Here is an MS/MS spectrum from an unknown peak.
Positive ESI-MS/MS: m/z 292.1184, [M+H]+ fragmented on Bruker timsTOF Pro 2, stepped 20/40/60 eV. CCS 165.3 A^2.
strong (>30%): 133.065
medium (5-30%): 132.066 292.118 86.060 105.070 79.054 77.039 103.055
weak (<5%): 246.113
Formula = C15H17NO5
Smiles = O=C(O)C1CN(C(=O)Cc2ccc3c(c2)CCO3)CCO1
